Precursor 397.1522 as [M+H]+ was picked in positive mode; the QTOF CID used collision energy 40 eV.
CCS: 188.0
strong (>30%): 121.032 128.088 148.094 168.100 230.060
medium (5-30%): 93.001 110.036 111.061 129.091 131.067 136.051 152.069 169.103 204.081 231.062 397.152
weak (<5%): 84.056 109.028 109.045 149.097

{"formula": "C15H23F3N4O3S", "smiles": "CCS(=O)(=O)CCn1ccc(NC(=O)N2CCC(C(F)(F)F)C2(C)C)n1"}
